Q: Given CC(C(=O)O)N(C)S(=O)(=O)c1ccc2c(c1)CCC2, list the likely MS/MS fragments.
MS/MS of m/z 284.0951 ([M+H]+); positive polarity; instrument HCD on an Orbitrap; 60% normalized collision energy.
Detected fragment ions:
m=56.049 h=4
m=58.065 h=96
m=79.021 h=4
m=91.054 h=43
m=115.054 h=100
m=116.062 h=5
m=117.069 h=13
m=135.080 h=65
